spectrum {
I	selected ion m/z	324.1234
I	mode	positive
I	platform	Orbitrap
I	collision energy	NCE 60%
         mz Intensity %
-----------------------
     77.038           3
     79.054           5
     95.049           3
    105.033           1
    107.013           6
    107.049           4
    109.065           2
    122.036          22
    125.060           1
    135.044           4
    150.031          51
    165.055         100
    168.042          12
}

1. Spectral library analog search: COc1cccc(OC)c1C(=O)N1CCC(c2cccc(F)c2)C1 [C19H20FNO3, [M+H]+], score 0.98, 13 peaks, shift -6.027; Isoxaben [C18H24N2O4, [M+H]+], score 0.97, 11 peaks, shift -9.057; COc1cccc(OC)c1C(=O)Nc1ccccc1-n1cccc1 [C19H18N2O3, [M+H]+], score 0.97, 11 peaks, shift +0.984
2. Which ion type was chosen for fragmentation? [M+H]+
3. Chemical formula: C19H17NO4
4. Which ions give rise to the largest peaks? 168.042 C8H8O4+, 165.055 C9H9O3+, 150.031 C8H6O3+, 122.036 C7H6O2+, 79.054 C6H7+
5. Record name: GNF-Pf-1456
6. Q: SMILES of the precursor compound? COc1cccc(OC)c1C(=O)Oc1cccc2ccc(C)nc12
